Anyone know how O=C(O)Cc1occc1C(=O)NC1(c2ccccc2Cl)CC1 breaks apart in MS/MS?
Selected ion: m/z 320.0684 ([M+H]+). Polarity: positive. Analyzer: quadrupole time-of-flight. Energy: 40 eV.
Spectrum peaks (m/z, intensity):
184.052 4
168.058 29 C9H11ClN+
151.032 8 C9H8Cl+
138.011 2 C7H5ClN+
135.008 8 C7H3O3+
132.082 10 C9H10N+
125.024 100 C6H5O3+
121.029 7 C7H5O2+
116.063 24 C9H8+
115.055 18 C9H7+
109.029 13 C6H5O2+
97.029 8 C5H5O2+
CCS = 169.7
